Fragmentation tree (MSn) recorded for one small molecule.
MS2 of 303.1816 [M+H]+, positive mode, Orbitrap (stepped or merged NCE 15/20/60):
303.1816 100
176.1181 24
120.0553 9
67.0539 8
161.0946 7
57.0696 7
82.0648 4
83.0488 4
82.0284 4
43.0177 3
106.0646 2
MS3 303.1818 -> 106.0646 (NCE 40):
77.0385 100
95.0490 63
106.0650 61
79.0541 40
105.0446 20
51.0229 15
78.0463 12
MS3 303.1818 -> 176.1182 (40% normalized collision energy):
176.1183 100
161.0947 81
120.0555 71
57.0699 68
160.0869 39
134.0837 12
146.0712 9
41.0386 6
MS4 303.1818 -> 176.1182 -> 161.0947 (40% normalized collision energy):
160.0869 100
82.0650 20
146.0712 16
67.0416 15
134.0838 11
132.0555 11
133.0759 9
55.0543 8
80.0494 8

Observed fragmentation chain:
C16H23N4O2+ -(C6H9NO2)-> C10H14N3+ -(CH3)-> C9H11N3+
What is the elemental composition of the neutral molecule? C16H22N4O2. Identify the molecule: 2-tert-butyl-N-[(oxolan-2-yl)methyl]imidazo[1,2-b]pyridazine-6-carboxamide. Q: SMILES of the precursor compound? CC(C)(C)c1cn2nc(C(=O)NCC3CCCO3)ccc2n1.
